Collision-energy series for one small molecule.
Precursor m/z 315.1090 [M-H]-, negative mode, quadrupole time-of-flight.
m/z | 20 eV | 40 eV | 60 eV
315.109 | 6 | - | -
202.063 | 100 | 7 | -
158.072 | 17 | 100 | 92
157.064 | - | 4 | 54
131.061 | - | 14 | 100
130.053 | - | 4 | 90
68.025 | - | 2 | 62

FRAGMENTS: 158.072 C9H8N3-; 68.025 C2H2N3-
FORMULA: C15H16N4O4
SMILES: Cc1cc(-n2cncn2)ccc1C(=O)N1CCOCC1C(=O)O
NAME: 4-[2-methyl-4-(1H-1,2,4-triazol-1-yl)benzoyl]morpholine-3-carboxylic acid
